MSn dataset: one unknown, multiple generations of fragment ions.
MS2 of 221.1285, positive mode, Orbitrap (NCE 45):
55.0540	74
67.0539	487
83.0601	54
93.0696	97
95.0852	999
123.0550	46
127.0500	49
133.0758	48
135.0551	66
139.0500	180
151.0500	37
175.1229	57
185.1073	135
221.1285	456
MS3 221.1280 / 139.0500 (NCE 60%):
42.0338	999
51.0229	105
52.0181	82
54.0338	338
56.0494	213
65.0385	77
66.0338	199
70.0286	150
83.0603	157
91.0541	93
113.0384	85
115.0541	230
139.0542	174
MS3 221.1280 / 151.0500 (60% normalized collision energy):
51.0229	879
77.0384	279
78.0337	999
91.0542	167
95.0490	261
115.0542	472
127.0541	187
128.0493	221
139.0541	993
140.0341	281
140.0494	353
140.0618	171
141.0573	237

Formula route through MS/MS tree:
C12H17N2O2+, minus C6H10 gives C6H7N2O2+
C12H17N2O2+, minus C5H10 gives C7H7N2O2+
Q: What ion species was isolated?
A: [M+H]+
Q: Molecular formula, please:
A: C12H16N2O2
Q: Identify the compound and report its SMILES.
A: C12CCC(C1)CC2c1nn(C)cc1C(=O)O
